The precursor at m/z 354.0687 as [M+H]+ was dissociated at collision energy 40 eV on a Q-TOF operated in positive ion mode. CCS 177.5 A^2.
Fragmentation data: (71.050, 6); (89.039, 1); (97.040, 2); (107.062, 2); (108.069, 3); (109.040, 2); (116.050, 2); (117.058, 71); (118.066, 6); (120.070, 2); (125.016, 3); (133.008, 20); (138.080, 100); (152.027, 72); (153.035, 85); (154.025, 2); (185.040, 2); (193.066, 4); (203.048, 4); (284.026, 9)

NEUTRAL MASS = 353.0601
PRECURSOR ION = C15H17ClN3O3S+
FRAGMENTS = 284.026 C11H11ClN3O2S+; 152.027 C6H6N3S+; 133.008 C3H5N2O2S+; 118.066 C8H8N+; 117.058 C8H7N+
DIAGNOSTIC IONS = 125.016 = chlorobenzyl
FORMULA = C15H16ClN3O3S
RDBE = 9
GROUPS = aniline nitrogen, sulfonamide, benzene ring, pyrazole, aryl chloride
SMILES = c1(Cl)cccc2c1CCN2S(=O)(=O)c1cnn(C2CCOC2)c1
